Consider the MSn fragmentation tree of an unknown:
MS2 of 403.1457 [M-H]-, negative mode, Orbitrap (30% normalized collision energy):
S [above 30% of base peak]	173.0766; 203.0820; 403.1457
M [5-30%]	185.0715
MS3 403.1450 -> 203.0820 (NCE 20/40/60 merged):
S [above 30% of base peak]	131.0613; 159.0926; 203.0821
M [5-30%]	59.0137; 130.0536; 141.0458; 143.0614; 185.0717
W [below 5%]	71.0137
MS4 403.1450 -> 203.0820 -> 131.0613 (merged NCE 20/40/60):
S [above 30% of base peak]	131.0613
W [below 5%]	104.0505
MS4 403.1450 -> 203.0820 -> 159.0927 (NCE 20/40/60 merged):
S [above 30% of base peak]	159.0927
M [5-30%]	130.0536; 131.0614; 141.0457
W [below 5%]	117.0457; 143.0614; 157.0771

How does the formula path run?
C24H20FN2O3- -(C13H9FO)-> C11H11N2O2- -(C3H4O2)-> C8H7N2-
C24H20FN2O3- -(C13H9FO)-> C11H11N2O2- -(CO2)-> C10H11N2-
{"formula": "C24H21FN2O3", "class": "Naphthalenes", "smiles": "CC(C(=O)Nc1cc(C#N)ccc1CCCC(=O)O)c1ccc(F)c2ccccc12", "name": "ONO-AE3-208"}
